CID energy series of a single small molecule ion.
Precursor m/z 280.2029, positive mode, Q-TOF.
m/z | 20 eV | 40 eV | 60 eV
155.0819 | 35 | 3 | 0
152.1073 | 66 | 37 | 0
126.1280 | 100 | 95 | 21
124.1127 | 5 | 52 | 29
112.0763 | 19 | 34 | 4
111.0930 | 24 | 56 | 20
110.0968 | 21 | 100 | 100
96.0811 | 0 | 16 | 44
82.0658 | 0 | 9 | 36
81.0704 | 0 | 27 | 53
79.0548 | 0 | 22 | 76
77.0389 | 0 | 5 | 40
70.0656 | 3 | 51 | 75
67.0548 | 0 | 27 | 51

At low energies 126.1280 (C8H16N+) dominates the spectrum; 110.0968 (C7H12N+) does so at high energies.
Adduct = [M+H]+
Formula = C15H25N3O2
Smiles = NC(=O)CC1(CNC(=O)N2CCCC(C3CC3)C2)CC1
Name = N-{[1-(carbamoylmethyl)cyclopropyl]methyl}-3-cyclopropylpiperidine-1-carboxamide
